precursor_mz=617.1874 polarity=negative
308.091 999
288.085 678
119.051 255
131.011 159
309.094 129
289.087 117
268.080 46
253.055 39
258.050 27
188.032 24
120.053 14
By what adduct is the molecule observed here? [2M-H]-
Which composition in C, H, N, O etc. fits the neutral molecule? C16H14F3NO2
Which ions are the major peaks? 308.091 C16H13F3NO2-; 253.055 C15H8FNO2-; 131.011 C6H2F3-; 119.051 C8H7O-
In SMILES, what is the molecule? CC(c1cccc(O)c1)N(C)C(=O)c1ccc(F)c(F)c1F
Instrument: Bruker timsTOF Pro 2
CE: 20/40/60 eV combined
CCS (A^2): 226.1
